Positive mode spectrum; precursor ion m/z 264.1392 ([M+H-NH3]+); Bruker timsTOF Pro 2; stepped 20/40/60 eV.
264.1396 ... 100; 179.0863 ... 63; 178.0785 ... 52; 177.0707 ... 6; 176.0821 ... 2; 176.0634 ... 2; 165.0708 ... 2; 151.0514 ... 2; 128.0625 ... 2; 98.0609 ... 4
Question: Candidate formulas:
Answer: C10H22ClFN6 (+2.2 ppm), C18H20N2O (+3.2 ppm), C10H24N4O3S (+5.6 ppm), C15H24N2OS (-8.8 ppm); 14 CHNOPSFCl formulas within 10 ppm
Question: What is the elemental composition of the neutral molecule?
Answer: C18H20N2O
Question: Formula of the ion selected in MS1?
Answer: C18H18NO+
Question: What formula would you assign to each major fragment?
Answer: 179.0863 C14H11+, 178.0785 C14H10+, 177.0707 C14H9+, 98.0609 C5H8NO+
Question: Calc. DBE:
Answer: 10
Question: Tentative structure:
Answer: NCCCC(=O)N1Cc2ccccc2-c2ccccc2C1
